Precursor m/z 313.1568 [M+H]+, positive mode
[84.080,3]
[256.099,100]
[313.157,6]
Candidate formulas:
C12H22F2N2O5 (-0.5 ppm), C8H21FN8O2S (+1.0 ppm), C16H17FN6 (-1.1 ppm), C15H21FN2O4 (+3.2 ppm), C12H26Cl2N4O (+3.7 ppm); 19 CHNOPSFCl formulas within 5 ppm
Formula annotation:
C16H17FN6
Structure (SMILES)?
CN1CCN(c2nc(N)c(C#N)c(-c3ccc(F)cc3)n2)CC1
Instrument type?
Orbitrap ID-X
Energy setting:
NCE 30
